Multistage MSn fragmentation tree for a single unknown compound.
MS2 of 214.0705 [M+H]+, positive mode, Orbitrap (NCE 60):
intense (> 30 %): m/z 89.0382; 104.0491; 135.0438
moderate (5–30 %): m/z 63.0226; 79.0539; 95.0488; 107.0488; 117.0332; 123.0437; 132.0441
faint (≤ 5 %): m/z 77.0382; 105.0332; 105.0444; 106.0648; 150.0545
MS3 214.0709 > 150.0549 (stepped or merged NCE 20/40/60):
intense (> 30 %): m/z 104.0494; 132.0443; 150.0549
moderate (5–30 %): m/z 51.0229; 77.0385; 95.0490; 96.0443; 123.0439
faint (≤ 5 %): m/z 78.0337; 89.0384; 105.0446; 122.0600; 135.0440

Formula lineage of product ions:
C9H12NO5+ -(CH4O3)-> C8H8NO2+
Proposed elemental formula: C9H11NO5
Chemotaxonomic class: Organic acids and derivatives > Carboxylic acids and derivatives > Amino acids, peptides, and analogues
Identify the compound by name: droxidopa
Any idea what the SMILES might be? c1c(C(O)C(N)C(=O)O)ccc(O)c1O
